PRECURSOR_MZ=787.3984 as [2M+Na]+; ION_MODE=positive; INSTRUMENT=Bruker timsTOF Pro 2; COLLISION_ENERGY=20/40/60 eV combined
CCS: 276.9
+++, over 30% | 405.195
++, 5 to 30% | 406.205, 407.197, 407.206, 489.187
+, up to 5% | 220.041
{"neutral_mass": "382.2057", "formula": "C23H27FN2O2", "fragments": "405.195 C23H27FN2NaO2+"}
